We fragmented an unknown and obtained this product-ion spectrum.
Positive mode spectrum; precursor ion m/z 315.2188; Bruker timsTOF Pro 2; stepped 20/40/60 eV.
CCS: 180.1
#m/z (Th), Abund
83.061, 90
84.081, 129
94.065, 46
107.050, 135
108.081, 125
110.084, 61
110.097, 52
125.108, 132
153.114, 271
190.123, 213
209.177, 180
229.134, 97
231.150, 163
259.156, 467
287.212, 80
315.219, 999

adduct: [M+H]+
neutral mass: 314.2107
precursor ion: C18H27N4O+
fragments: 259.156 C14H19N4O+; 190.123 C12H16NO+; 153.114 C7H13N4+
neutral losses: C4H8 (butene) to 259.156
formula: C18H26N4O
rdbe: 8
groups: tertiary amine, benzene ring
smiles: CC1(C)CN(Cc2cn(C(C)(C)C)nn2)Cc2ccccc2O1
